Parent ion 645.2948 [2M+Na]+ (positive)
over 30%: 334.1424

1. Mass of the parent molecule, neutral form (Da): 311.1521
2. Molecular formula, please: C19H21NO3
3. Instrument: Bruker timsTOF Pro 2
4. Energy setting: 20 eV
5. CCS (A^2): 261.5
